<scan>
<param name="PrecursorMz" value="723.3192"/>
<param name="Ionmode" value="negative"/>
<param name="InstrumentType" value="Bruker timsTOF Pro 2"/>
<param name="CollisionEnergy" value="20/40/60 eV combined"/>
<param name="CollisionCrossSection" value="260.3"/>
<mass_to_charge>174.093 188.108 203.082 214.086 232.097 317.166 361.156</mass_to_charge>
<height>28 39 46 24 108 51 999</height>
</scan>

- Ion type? [2M-H]-
- Neutral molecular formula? C22H22N2O3
- Which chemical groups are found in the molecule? carboxylic acid; amide; benzene ring; indole
- What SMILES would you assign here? O=C(NC(Cc1c[nH]c2ccccc12)C(=O)O)C1CCc2ccccc2C1
